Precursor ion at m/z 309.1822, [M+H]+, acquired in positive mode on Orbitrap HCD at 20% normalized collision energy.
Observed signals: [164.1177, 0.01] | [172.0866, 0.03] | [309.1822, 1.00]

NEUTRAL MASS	308.1749
FORMULA	C17H20N6
SMILES	CCc1cc(N2CCN(c3cc(C#N)ccn3)CC2)nc(C)n1
NAME	2-[4-(6-ethyl-2-methylpyrimidin-4-yl)piperazin-1-yl]pyridine-4-carbonitrile
